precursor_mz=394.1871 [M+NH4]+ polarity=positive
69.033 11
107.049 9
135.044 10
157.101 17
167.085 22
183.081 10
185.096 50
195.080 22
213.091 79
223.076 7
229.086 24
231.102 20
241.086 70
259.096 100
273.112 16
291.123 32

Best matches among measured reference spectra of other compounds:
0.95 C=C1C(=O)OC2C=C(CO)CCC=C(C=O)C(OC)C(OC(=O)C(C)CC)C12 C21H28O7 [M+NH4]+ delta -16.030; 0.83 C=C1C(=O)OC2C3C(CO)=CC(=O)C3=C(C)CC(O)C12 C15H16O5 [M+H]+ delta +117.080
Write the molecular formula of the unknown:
C20H24O7
Assigned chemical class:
Terpene lactones
Which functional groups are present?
ester; lactone; aldehyde; alcohol; methoxy
Translate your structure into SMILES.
C=C(C)C(=O)OC1C(C=O)=CCCC(CO)=CC2OC(=O)C(=C)C2C1OC
Instrument:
Orbitrap ID-X
Energy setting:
NCE 20%
